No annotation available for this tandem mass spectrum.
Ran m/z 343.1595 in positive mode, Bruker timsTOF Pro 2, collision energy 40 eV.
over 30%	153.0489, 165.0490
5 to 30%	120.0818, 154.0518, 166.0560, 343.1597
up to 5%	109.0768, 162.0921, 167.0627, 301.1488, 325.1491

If [M+H]+ is correct, the neutral compound is 343.1595 - 1.0073 = 342.1522 Da.
Elemental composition C18H22N4OS (+2.3 ppm, RDBE 10), picked from 54 formulas within 10 ppm.
Working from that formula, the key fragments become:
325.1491 C18H21N4S+, loss of water (H2O)
301.1488 C16H21N4S+, loss of ketene (C2H2O)
165.0490 C8H9N2S+, loss of C10H14N2O
162.0921 C10H12NO+, loss of C8H11N3S
153.0489 C7H9N2S+, loss of C11H14N2O
120.0818 C8H10N+, loss of C10H13N3OS
Portions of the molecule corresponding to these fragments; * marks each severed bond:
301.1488 *Nc1ccc(CCNCc2c(C)nc3sc(C)cn23)cc1
165.0490 *Cc1c(C)nc2sc(C)cn12
162.0921 *CCc1ccc(NC(C)=O)cc1
153.0489 *c1c(C)nc2sc(C)cn12
Match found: C18H22N4OS / CC(=O)Nc1ccc(CCNCc2c(C)nc3sc(C)cn23)cc1
